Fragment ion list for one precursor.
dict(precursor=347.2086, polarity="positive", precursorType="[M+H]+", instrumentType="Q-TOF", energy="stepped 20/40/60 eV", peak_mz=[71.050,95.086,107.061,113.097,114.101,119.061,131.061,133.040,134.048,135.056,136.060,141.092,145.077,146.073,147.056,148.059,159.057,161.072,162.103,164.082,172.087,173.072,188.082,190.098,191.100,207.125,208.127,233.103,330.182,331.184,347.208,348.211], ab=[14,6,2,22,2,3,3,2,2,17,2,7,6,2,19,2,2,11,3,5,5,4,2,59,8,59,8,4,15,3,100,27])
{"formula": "C18H26N4O3", "smiles": "CCC1OCCCC1C(=O)N1CCN(c2ncccc2C(N)=O)CC1"}
